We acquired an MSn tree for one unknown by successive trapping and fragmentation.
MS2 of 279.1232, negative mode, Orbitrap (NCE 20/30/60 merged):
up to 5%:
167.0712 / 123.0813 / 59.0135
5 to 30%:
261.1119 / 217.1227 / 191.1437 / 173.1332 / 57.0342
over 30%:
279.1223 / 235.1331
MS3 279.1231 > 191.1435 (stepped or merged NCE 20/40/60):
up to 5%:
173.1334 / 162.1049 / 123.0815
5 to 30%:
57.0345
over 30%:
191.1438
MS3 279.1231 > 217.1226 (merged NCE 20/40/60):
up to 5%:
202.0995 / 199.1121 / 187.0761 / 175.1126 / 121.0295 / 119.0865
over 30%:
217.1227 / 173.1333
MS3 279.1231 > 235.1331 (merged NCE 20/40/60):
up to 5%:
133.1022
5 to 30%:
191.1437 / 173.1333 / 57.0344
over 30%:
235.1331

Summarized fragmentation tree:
C15H19O5- -(C2O4)-> C13H19O-
C15H19O5- -(CH2O3)-> C14H17O2-
C15H19O5- -(CO2)-> C14H19O3-
adduct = [M-H]-
formula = C15H20O5
smiles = C=C1C(=O)OC2C1CCC(C)C1(CCC(=O)O1)C2(C)O
reported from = Ambrosia tenuifolia, Ambrosia confertiflora, Ambrosia cordifolia and 4 more
